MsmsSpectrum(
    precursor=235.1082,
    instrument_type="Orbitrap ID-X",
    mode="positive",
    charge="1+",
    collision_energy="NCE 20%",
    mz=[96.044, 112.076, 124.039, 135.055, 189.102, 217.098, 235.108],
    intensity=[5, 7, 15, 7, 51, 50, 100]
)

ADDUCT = [M+H]+
CANDIDATE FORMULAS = C12H14N2O3 (+2.1 ppm), C9H15FN2O4 (-2.8 ppm), C10H16F2N2S (+3.0 ppm)
FORMULA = C12H14N2O3
FRAGMENTS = 217.098 C12H13N2O2+, 189.102 C11H13N2O+, 124.039 C6H6NO2+
SMILES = O=C(O)C1CCN(C(=O)c2ccccn2)CC1
